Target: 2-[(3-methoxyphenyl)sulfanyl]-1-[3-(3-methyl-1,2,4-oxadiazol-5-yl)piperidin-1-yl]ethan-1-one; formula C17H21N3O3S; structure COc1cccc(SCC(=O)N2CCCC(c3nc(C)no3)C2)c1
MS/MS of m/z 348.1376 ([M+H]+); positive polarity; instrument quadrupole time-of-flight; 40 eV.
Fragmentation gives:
82.065 107 C5H8N+
84.081 201 C5H10N+
94.041 26 C4H4N3+
107.049 149 C7H7O+
109.065 177 C7H9O+
112.076 89 C6H10NO+
125.071 64 C6H9N2O+
137.006 39 C7H5OS+
138.014 332
139.087 999 C7H11N2O+
151.087 56 C8H11N2O+
153.037 474 C8H9OS+
155.034 31
168.114 756 C8H14N3O+
180.114 22 C9H14N3O+
CCS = 172.4
